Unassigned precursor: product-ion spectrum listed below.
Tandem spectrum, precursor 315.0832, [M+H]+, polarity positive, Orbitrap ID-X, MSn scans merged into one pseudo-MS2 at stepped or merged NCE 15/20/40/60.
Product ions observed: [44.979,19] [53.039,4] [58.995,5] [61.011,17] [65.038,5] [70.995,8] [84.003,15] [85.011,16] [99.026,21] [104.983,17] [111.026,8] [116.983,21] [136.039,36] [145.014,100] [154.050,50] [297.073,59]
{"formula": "C13H18N2O3S2", "smiles": "Cn1cccc(C(=O)NCC2(O)CSCCSC2)c1=O", "name": "N-[(6-hydroxy-1,4-dithiepan-6-yl)methyl]-1-methyl-2-oxo-1,2-dihydropyridine-3-carboxamide"}
